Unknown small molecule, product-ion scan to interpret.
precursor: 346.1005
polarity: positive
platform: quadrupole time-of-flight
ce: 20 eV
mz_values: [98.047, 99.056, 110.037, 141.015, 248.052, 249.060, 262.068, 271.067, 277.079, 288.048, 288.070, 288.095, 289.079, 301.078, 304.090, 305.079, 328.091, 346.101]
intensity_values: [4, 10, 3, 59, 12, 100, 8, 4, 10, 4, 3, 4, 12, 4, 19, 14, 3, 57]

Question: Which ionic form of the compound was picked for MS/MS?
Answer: [M+H]+
Question: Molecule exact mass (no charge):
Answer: 345.0925
Question: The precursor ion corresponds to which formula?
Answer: C17H14F2N3O3+
Question: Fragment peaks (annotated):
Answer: 304.090 C15H12F2N3O2+, 249.060 C13H9F2NO2+, 141.015 C7H3F2O+
Question: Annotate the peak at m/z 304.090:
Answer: C15H12F2N3O2+
Question: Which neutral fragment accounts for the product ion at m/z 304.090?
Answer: C2H2O
Question: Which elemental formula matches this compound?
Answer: C17H13F2N3O3
Question: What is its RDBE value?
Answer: 12
Question: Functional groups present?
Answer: amide; benzene ring; aryl fluoride
Question: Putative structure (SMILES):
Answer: Cc1noc(COc2ccc(NC(=O)c3cc(F)ccc3F)cc2)n1
